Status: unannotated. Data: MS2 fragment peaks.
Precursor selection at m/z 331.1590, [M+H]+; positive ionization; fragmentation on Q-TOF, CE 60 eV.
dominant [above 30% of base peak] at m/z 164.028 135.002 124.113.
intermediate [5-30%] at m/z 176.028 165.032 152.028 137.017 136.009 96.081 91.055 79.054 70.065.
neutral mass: 330.1514
precursor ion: C17H23N4OS+
fragments: 164.028 C7H6N3S+; 136.009 C6H4N2S+; 135.002 C6H3N2S+; 124.113 C8H14N+; 79.054 C6H7+
diagnostic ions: 70.065 = pyrrolinium (proline/pyrrolidine immonium)
formula: C17H22N4OS
rdbe: 9
groups: amide, aniline nitrogen, pyrrolidine, thiophene, pyrimidine
smiles: CCC(=O)N1CCCC1C1CCCN1c1ncnc2ccsc12
